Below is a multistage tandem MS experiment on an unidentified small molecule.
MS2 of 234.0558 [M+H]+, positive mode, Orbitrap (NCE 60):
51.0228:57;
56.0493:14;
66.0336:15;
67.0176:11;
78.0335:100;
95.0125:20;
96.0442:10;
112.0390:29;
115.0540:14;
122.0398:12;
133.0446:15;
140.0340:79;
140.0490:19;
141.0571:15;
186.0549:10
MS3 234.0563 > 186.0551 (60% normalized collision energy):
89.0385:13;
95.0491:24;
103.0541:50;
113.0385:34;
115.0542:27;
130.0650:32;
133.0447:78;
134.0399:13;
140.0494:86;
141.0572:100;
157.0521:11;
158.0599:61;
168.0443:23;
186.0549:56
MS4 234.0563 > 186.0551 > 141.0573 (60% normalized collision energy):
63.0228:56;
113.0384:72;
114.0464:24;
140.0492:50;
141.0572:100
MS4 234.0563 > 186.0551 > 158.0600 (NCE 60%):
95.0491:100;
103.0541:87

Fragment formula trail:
C12H9FNO3+ -(CHFO)-> C11H8NO2+ -(CHO2)-> C10H7N+
C12H9FNO3+ -(CHFO)-> C11H8NO2+ -(CO)-> C10H8NO+
- Which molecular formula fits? C12H8FNO3
- Candidate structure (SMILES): O=C(O)c1ccc(Oc2ccccc2F)nc1
